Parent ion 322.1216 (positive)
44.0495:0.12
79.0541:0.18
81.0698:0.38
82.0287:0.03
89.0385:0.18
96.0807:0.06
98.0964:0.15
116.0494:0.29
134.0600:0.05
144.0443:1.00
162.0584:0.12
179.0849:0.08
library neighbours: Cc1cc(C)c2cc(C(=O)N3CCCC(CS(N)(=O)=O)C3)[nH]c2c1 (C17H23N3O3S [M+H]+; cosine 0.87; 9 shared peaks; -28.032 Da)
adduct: [M+H]+
formula: C15H19N3O3S
groups: amide, sulfonamide, benzene ring, indole, piperidine
smiles: C1C(CS(N)(=O)=O)CCCN1C(=O)c1cc2ccccc2[nH]1
instrument: Orbitrap ID-X
collision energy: 60% (normalized)
